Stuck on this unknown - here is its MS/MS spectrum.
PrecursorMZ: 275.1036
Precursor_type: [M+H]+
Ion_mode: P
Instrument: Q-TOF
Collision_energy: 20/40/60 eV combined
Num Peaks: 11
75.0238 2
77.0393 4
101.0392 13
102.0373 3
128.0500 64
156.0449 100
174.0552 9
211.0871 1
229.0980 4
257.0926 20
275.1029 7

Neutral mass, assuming [M+H]+: 275.1036 - 1.0073 = 274.0963 Da.
Candidates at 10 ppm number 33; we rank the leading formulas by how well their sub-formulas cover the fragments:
C14H14N2O4 +3.5 ppm, 99%
C8H15N6O3P +7.3 ppm, 99%
C12H11FN6O -5.5 ppm, 90%
C14H15ClN4 -8.0 ppm, 84%
C7H20ClN4O3P +0.6 ppm, 67%
Fragment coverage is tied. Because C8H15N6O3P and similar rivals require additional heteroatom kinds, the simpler C14H14N2O4 is chosen (+3.5 ppm; RDBE 9).
So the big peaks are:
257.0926 C14H13N2O3+, loss of water (H2O)
229.0980 C13H13N2O2+, loss of formic acid (or H2O + CO) (CH2O2)
156.0449 C10H6NO+, loss of C4H9NO3
128.0500 C9H6N+, loss of C5H9NO4
77.0393 C6H5+, loss of C8H10N2O4; phenyl
Final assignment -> (2R,3S)-3-hydroxy-2-[(quinolin-8-yl)formamido]butanoic acid, C14H14N2O4, CC(O)C(NC(=O)c1cccc2cccnc12)C(=O)O
Stereochemical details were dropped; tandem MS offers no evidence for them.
